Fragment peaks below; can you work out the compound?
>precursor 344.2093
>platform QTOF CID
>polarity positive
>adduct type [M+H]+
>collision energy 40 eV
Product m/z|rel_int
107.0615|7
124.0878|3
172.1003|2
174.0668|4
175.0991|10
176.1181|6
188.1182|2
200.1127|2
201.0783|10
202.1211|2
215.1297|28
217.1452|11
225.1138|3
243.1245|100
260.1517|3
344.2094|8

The [M+H]+ assignment implies a neutral mass of 344.2093 - 1.0073 = 343.2020 Da.
10 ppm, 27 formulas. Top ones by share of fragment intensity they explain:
C16H30N3O3P -1.3 ppm, 96%
C17H30ClN3O2 -1.8 ppm, 90%
C18H25N5O2 +3.5 ppm, 100%
C17H29NO6 +7.4 ppm, 88%
C18H25N5O2 is favoured by the fragmentation data (+3.5 ppm; RDBE 9).
Can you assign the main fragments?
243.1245 C13H15N4O+, loss of C5H11NO
217.1452 C12H17N4+, loss of C6H9NO2
215.1297 C12H15N4+, loss of C6H11NO2
201.0783 C10H9N4O+, loss of C8H17NO
176.1181 C10H14N3+, loss of C8H12N2O2
175.0991 C9H11N4+, loss of C9H15NO2
107.0615 C6H7N2+, loss of C12H19N3O2
These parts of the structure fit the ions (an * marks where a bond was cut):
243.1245 *C(=O)c1cn(-c2nc(C)cc(C)n2)nc1C(C)C
217.1452 *c1cn(-c2nc(C)cc(C)n2)nc1C(C)C
215.1297 *c1cn(-c2nc(C)cc(C)n2)nc1C(C)C
201.0783 *C(=O)c1cn(-c2nc(C)cc(C)n2)nc1*
Our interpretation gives 1-(4,6-dimethylpyrimidin-2-yl)-N-(oxan-3-yl)-3-(propan-2-yl)-1H-pyrazole-4-carboxamide (C18H25N5O2): Cc1cc(C)nc(-n2cc(C(=O)NC3CCCOC3)c(C(C)C)n2)n1
